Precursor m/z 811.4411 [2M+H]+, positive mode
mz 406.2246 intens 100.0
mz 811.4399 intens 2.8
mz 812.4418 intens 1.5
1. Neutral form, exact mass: 405.2165
2. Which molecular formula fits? C23H27N5O2
3. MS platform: Bruker timsTOF Pro 2
4. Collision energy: 20 eV
5. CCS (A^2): 277.9
